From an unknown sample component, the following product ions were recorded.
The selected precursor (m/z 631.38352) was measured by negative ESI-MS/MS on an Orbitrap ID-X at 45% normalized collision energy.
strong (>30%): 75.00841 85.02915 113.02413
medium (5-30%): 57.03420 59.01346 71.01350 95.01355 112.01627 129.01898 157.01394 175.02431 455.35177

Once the [M-H]- adduct is accounted for, M = 631.38352 + 1.0073 = 632.3908 Da.
Even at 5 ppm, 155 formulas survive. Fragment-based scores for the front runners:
C29H53FN6O8 -0.1 ppm, 100%
C27H55F3N6O5S +0.2 ppm, 100%
C30H57N4O8P -1.0 ppm, 100%
C36H56O9 -2.6 ppm, 100%
Result: C36H56O9 (-2.6 ppm, RDBE 9). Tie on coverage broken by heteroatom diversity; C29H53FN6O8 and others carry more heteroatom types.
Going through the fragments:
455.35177 C30H47O3-, loss of an anhydro-hexuronic acid (C6H8O6)
113.02413 C5H5O3-, loss of C31H50O6; hexuronic-acid or hexose ring fragment
95.01355 C5H3O2-, loss of C31H52O7
85.02915 C4H5O2-, loss of C32H50O7
75.00841 C2H3O3-, loss of C34H52O6
Cleavage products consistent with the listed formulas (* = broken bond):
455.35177 *OC1CCC2(C)C(CCC3(C)C2CC=C2C4CC(C)(C)CCC4(C(=O)O)CCC23C)C1(C)C
75.00841 *OC(*)C(=O)O
Our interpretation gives Calenduloside E (C36H56O9): C1C=C2C3CC(C)(C)CCC3(C(=O)O)CCC2(C)C2(C)CCC3C(C)(C)C(OC4OC(C(=O)O)C(O)C(O)C4O)CCC3(C)C12
Structural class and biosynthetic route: Terpenoids / Triterpenoids / Oleanane triterpenoids
From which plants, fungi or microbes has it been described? Hedera taurica, Aralia elata, Hedera helix and 11 more
